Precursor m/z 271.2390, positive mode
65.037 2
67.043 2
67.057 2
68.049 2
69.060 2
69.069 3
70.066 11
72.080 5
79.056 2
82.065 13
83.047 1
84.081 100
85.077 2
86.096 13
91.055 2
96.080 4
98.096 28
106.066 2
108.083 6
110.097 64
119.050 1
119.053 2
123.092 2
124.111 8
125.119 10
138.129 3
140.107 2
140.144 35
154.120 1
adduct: [M+H]+
formula: C15H30N2O2
precursor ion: C15H31N2O2+
fragments: 140.144 C9H18N+; 110.097 C7H12N+; 98.096 C6H12N+; 84.081 C5H10N+; 82.065 C5H8N+
rdbe: 2
groups: alcohol, secondary amine, tertiary amine, piperidine
smiles: CC(C)CN1CCC(NCC2(O)CCOCC2)CC1
name: 4-({[1-(2-methylpropyl)piperidin-4-yl]amino}methyl)oxan-4-ol
instrument: Bruker timsTOF Pro 2
collision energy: 60 eV
ccs: 164.2
